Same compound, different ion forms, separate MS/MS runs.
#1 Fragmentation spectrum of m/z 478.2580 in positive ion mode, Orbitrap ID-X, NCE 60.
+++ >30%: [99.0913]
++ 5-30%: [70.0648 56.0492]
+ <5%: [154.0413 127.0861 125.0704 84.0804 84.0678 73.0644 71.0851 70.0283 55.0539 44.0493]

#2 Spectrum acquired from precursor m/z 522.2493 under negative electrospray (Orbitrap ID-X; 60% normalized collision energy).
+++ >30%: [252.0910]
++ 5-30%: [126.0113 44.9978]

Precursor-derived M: 477.2507 from 478.2580 as [M+H]+, 477.2511 from 522.2493 as [M+HCOO]-.
1. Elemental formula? C24H36ClN5O3
2. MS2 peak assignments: from the [M+HCOO]- precursor, 252.0910 C12H15ClN3O-, 126.0113 C6H5ClN-
3. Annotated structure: CCC(CC)C(=O)N1CCC(NC(=O)N2CCN(CC(=O)Nc3ccccc3Cl)CC2)CC1
